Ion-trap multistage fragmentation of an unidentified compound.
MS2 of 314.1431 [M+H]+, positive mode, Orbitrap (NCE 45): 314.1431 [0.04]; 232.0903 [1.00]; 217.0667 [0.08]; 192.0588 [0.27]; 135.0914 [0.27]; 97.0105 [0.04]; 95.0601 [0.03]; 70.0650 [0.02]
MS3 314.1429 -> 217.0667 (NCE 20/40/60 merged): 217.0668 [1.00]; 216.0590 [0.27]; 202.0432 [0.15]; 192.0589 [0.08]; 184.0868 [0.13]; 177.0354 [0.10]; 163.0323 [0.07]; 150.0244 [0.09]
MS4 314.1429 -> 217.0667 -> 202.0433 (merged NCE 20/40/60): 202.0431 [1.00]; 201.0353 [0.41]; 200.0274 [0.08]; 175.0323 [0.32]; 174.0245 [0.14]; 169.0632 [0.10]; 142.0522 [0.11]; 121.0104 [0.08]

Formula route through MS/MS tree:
C16H20N5S+ -(C5H9N2)-> C11H11N3S+ -(CH3)-> C10H8N3S+
Formula	C16H19N5S
Name	1-[(1-{6-ethylthieno[2,3-d]pyrimidin-4-yl}azetidin-3-yl)methyl]-4-methyl-1H-pyrazole
Smiles	CCc1cc2c(N3CC(Cn4cc(C)cn4)C3)ncnc2s1
